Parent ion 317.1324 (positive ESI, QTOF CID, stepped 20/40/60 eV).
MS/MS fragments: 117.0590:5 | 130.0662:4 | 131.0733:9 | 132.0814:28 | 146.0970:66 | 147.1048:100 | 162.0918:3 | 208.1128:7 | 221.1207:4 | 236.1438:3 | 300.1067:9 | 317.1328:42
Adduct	[M+H]+
Formula	C17H20N2O2S
Name	2-[(7-methyl-1,2,3,4-tetrahydroquinolin-1-yl)methyl]benzene-1-sulfonamide
Smiles	Cc1ccc2c(c1)N(Cc1ccccc1S(N)(=O)=O)CCC2
